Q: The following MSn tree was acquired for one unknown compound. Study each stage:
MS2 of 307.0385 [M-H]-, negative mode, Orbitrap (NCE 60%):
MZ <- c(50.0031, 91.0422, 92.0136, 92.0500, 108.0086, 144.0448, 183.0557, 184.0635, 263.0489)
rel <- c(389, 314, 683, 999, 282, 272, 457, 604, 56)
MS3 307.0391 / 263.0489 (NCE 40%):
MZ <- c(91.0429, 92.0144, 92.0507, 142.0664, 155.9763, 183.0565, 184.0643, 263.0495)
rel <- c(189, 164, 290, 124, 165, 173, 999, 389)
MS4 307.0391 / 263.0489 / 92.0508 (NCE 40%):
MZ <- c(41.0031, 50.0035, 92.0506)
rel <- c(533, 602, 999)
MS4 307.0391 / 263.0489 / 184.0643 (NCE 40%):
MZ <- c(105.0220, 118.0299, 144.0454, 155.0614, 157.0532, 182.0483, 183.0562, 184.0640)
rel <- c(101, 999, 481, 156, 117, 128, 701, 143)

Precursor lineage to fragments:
C13H11N2O5S-, minus CO2 gives C12H11N2O3S-, minus C6H5NO3S gives C6H6N-
Formula	C13H12N2O5S
Smiles	COc1ccc(S(=O)(=O)Nc2ccc(C(=O)O)cc2)cn1
